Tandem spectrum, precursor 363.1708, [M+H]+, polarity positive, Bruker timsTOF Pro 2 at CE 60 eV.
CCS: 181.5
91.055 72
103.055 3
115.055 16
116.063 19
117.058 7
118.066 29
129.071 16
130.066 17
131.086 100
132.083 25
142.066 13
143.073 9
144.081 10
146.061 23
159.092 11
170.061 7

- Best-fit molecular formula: C22H22N2O3
- Major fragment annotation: 146.061 C9H8NO+; 132.083 C9H10N+; 131.086 C10H11+; 118.066 C8H8N+; 91.055 C7H7+
- Rings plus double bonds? 13
- What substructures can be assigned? carboxylic acid; amide; benzene ring; indole
- What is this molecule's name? 3-(1H-indol-3-yl)-2-[(1,2,3,4-tetrahydronaphthalen-2-yl)formamido]propanoic acid
- Structure, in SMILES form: O=C(NC(Cc1c[nH]c2ccccc12)C(=O)O)C1CCc2ccccc2C1
